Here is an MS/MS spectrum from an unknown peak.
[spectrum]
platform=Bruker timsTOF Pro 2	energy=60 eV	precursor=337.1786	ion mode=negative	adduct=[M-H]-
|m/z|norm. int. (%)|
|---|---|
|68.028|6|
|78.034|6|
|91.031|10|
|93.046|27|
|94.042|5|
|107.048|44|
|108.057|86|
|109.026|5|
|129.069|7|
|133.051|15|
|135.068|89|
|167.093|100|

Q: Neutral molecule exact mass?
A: 338.1855
Q: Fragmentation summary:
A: 167.093 C7H11N4O-; 135.068 C6H7N4-; 108.057 C5H6N3-
Q: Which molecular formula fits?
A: C18H22N6O
Q: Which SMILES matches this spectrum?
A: c1(C2CN(Cc3cn[nH]c3-c3cccc(C)c3)CC2OC)c[nH]nn1
